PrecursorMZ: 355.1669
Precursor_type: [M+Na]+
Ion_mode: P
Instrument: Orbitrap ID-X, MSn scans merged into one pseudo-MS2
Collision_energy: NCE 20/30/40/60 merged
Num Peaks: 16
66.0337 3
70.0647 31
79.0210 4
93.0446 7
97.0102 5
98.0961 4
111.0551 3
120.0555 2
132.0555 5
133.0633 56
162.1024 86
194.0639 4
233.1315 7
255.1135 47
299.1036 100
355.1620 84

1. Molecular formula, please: C15H28N2O4S
2. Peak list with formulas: 299.1036 C11H20N2NaO4S+, 255.1135 C10H20N2NaO2S+, 133.0633 C7H10NaO+
3. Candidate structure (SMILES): CN(CC1CCN(C(=O)OC(C)(C)C)CC1)S(=O)(=O)C1CC1
